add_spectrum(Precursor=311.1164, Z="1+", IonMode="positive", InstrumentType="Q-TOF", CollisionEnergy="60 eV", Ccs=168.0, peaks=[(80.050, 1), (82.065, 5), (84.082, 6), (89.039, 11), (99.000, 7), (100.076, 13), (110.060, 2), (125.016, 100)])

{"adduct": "[M+H]+", "precursor_ion": "C15H20ClN2O3+", "fragments": "125.016 C7H6Cl+, 100.076 C5H10NO+, 89.039 C7H5+, 84.082 C5H10N+, 82.065 C5H8N+", "diagnostic_ions": "125.016 = chlorobenzyl, 84.082 = tetrahydropyridinium (piperidine type)", "formula": "C15H19ClN2O3", "rdbe": "7", "groups": "amide, alcohol, benzene ring, piperidine, aryl chloride", "smiles": "CC(=O)N1CCCC(O)(C(=O)NCc2ccccc2Cl)C1"}
